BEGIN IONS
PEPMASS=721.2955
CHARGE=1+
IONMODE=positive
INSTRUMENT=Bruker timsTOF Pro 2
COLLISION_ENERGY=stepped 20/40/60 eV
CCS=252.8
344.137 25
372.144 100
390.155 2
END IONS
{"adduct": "[2M+Na]+", "neutral_mass": "349.1539", "formula": "C19H19N5O2", "fragments": "372.144 C19H19N5NaO2+", "smiles": "O=C(Cc1ccc(-n2cnnn2)cc1)N(c1ccccc1)C1CCOC1", "name": "N-(oxolan-3-yl)-N-phenyl-2-[4-(1H-1,2,3,4-tetrazol-1-yl)phenyl]acetamide"}
